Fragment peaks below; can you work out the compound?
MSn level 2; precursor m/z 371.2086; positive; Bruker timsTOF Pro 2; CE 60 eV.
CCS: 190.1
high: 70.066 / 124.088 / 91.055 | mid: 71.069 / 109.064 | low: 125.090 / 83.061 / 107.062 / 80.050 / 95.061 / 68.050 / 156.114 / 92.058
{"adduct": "[M+H]+", "fragments": "124.088 C6H10N3+; 107.062 C6H7N2+; 95.061 C5H7N2+; 91.055 C7H7+; 83.061 C4H7N2+; 80.050 C5H6N+; 70.066 C4H8N+; 68.050 C4H6N+", "formula": "C20H26N4O3", "groups": "amide, methoxy, benzene ring, pyrrolidine, pyrazole", "smiles": "n1c(CCOC)cc(NC(=O)C2CCCN2C(=O)Cc2ccccc2)n1C"}
